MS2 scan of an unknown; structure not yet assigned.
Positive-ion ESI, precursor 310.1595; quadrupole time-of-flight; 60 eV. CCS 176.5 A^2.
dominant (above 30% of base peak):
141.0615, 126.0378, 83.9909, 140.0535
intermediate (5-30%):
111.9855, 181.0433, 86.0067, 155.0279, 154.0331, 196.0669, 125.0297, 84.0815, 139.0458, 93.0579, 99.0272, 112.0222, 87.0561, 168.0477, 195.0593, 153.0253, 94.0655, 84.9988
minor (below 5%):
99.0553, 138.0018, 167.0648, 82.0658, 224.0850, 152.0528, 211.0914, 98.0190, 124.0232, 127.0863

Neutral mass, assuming [M+H]+: 310.1595 - 1.0073 = 309.1522 Da.
Mass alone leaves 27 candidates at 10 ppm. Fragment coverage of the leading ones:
C15H23N3O2S +3.6 ppm, 99%
C10H24ClN7S +6.4 ppm, 87%
C10H21F2N7S -8.1 ppm, 77%
C8H20FN9OS +8.6 ppm, 95%
The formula C15H23N3O2S best accounts for the observed fragments, at +3.6 ppm and RDBE 6.
Main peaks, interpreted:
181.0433 C8H9N2OS+, loss of C7H15NO
141.0615 C7H11NS+, loss of C8H13N2O2
140.0535 C7H10NS+, loss of C8H14N2O2
126.0378 C6H8NS+, loss of C9H16N2O2
111.9855 C4H2NOS+, loss of C11H22N2O
86.0067 C3H4NS+, loss of C12H20N2O2
83.9909 C3H2NS+, loss of C12H22N2O2
For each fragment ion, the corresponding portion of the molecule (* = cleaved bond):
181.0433 *N(*)C(=O)c1cnc(C(C)(C)C)s1
141.0615 *c1cnc(C(C)(C)C)s1
140.0535 *c1cnc(C(C)(C)C)s1
111.9855 *C(=O)c1cnc(*)s1
Conclusion: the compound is CC(C)C1C(=O)NCCN1C(=O)c1cnc(C(C)(C)C)s1, formula C15H23N3O2S.
